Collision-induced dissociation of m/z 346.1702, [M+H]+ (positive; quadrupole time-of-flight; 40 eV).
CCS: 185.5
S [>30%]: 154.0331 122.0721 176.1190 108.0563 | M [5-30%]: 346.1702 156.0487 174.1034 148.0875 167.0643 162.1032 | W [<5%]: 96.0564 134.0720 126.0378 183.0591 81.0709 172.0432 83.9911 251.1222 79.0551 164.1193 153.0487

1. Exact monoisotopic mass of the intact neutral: 345.1623
2. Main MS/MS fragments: 176.1190 C10H14N3+, 156.0487 C7H10NOS+, 154.0331 C7H8NOS+, 122.0721 C6H8N3+, 108.0563 C5H6N3+
3. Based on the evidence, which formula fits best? C17H23N5OS
4. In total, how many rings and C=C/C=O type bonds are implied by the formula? 9
5. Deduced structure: N(CC1CCCN(c2ncccn2)C1)C(=O)c1csc(C(C)C)n1
